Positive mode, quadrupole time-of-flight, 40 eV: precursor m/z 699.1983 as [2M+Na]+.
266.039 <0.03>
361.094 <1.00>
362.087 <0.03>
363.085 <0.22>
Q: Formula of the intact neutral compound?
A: C16H19ClN2O4
Q: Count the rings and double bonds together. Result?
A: 8
